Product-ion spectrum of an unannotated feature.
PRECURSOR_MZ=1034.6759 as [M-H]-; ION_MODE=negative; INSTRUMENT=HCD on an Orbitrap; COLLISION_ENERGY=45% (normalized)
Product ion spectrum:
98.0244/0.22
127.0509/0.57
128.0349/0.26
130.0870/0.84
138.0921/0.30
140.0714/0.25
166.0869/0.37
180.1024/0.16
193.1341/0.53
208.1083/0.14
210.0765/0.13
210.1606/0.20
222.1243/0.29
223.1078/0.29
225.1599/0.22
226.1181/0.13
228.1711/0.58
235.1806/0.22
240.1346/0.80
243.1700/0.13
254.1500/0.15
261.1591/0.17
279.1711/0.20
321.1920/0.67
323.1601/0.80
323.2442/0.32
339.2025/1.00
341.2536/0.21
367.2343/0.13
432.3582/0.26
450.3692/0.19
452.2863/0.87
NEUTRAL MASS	1035.6831
PRECURSOR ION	C53H92N7O13-
FORMULA	C53H93N7O13
RDBE	11
CLASS	Depsipeptides
GROUPS	carboxylic acid, lactone, lactam, long alkyl chain
SMILES	CC(C)CCCCCCCCCC1CC(=O)NC(CCC(=O)O)C(=O)NC(CC(C)C)C(=O)NC(CC(C)C)C(=O)NC(C(C)C)C(=O)NC(CC(=O)O)C(=O)NC(CC(C)C)C(=O)NC(CC(C)C)C(=O)O1
NAME	Surfactin
MAIN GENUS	Bacillus
